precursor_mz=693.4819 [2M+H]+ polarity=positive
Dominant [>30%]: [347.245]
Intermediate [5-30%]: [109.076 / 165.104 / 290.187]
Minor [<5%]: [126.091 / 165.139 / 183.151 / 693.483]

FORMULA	C19H30N4O2
GROUPS	amide, pyrazole
SMILES	C1(NC(=O)C2CCCC(NC(=O)C(C)Cc3c(C)n[nH]c3C)C2)CC1
INSTRUMENT	Bruker timsTOF Pro 2
COLLISION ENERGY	20/40/60 eV combined
CCS	258.4
